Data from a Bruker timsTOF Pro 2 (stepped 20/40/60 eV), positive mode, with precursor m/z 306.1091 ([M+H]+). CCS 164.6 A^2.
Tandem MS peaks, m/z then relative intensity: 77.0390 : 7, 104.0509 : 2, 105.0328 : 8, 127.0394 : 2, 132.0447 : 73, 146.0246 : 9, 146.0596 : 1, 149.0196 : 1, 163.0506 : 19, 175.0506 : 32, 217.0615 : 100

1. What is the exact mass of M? 305.1012
2. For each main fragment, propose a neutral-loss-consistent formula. 217.0615 C11H9N2O3+; 175.0506 C9H7N2O2+; 163.0506 C8H7N2O2+; 146.0246 C8H4NO2+; 77.0390 C6H5+
3. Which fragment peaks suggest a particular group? 77.0390 = phenyl
4. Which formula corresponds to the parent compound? C14H15N3O5
5. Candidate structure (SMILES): CC(OC(=O)CCn1c(=O)[nH]c(=O)c2ccccc21)C(N)=O
6. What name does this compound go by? 1-carbamoylethyl 3-(2,4-dioxo-1,2,3,4-tetrahydroquinazolin-1-yl)propanoate
